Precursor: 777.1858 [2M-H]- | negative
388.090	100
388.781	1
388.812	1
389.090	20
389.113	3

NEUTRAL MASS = 389.0958
FORMULA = C17H16FN5O3S
PRECURSOR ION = C34H31F2N10O6S2-
INSTRUMENT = Bruker timsTOF Pro 2
COLLISION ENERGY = 20 eV
CCS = 261.3
